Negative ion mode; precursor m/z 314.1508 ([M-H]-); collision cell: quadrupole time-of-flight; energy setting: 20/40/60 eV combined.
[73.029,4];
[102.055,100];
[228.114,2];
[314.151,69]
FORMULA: C17H21N3O3
FRAGMENTS: 102.055 C4H8NO2-; 73.029 C3H5O2-
SMILES: Cc1nn(-c2ccccc2)c(C)c1CC(=O)NCC(C)C(=O)O
